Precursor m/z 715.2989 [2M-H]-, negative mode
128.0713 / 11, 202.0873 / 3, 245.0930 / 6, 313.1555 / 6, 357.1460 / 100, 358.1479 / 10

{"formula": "C19H22N2O5", "fragments": "357.1460 C19H21N2O5-; 313.1555 C18H21N2O3-; 245.0930 C13H13N2O3-; 128.0713 C6H10NO2-", "smiles": "COc1ccc(-c2cnc(CCC(=O)N3CCC(C)(C(=O)O)C3)o2)cc1", "name": "1-{3-[5-(4-methoxyphenyl)-1,3-oxazol-2-yl]propanoyl}-3-methylpyrrolidine-3-carboxylic acid", "instrument": "Bruker timsTOF Pro 2", "collision_energy": "stepped 20/40/60 eV", "ccs": "252.3"}
